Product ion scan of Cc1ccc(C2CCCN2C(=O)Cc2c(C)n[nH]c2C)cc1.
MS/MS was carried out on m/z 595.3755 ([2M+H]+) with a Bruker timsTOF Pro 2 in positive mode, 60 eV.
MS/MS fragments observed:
strong (>30%): 109.076 145.102 298.192
medium (5-30%): 137.071 162.128
weak (<5%): 70.065 105.070
CCS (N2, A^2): 247.7
